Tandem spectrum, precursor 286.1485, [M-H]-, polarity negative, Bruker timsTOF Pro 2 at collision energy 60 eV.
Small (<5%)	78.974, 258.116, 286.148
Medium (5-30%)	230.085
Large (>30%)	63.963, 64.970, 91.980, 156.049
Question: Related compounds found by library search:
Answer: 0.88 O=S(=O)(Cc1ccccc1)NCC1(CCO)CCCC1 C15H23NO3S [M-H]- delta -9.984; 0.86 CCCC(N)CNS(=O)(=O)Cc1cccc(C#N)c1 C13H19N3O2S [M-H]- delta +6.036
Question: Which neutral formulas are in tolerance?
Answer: C14H25NO3S (+0.9 ppm), C9H20F3N5O2 (-3.9 ppm), C15H18FN5 (+4.0 ppm), C7H22FN7O2S (+6.3 ppm), C12H22FN5S (-7.7 ppm); 12 CHNOPSFCl formulas within 10 ppm
Question: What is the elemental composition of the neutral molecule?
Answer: C14H25NO3S
Question: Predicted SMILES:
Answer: CC1OCCC1S(=O)(=O)NCC1(C2CCC2)CCC1
